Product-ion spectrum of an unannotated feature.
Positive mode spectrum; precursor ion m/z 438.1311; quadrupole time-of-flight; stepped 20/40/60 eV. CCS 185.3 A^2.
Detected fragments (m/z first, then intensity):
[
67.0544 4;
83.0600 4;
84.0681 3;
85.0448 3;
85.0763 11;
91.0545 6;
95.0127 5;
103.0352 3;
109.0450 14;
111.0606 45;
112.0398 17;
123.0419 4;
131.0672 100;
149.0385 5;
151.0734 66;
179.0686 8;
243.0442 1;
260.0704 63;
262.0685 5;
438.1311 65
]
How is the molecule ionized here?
[M+H]+
Formula:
C17H22F3N3O5S
Give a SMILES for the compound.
NC(=O)c1ccc(S(=O)(=O)N2CCN(C(=O)C3CCCC(C(F)(F)F)C3)CC2)o1
Can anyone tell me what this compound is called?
5-({4-[3-(trifluoromethyl)cyclohexanecarbonyl]piperazin-1-yl}sulfonyl)furan-2-carboxamide
